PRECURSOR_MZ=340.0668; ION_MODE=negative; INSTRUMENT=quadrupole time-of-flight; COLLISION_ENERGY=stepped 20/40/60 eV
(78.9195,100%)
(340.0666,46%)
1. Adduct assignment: [M-H]-
2. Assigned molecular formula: C14H20BrN3O2
3. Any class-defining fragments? 78.9195 = bromide
4. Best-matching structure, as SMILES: Cn1ncc(NCC2(CO)CC3(CCC3)C2)c(Br)c1=O
